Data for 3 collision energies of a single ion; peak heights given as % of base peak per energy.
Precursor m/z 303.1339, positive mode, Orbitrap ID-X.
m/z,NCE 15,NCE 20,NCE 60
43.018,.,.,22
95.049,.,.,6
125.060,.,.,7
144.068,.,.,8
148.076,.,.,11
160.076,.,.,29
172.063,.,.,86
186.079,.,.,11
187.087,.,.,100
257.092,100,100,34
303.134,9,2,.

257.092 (C14H13N2O3+) dominates at low energy and 187.087 (C11H11N2O+) at high energy.
{"adduct": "[M+H]+", "fragments": "257.092 C14H13N2O3+, 187.087 C11H11N2O+, 186.079 C11H10N2O+, 43.018 C2H3O+", "formula": "C16H18N2O4", "smiles": "CCOC(=O)c1nn(-c2cccc(OC)c2)c(C)c1C(C)=O"}
